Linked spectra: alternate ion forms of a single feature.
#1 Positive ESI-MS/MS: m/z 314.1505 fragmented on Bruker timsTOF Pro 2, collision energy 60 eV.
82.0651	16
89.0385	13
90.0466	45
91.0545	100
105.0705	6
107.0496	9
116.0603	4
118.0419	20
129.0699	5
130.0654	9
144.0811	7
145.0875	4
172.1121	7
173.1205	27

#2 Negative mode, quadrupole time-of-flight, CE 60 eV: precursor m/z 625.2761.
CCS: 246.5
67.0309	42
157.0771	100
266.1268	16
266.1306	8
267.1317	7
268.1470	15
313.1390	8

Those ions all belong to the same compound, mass 313.1432 from 314.1505 as [M+H]+, 313.1417 from 625.2761 as [2M-H]-.
Predicted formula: C17H19N3O3
Write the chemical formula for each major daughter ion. from the [2M-H]- precursor, 268.1470 C16H18N3O-; 266.1306 C16H16N3O-; 157.0771 C10H9N2-; 67.0309 C3H3N2-
Output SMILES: O=C(O)C1CCCCN1C(=O)c1ccc(Cn2ccnc2)cc1
Identified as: 1-{4-[(1H-imidazol-1-yl)methyl]benzoyl}piperidine-2-carboxylic acid
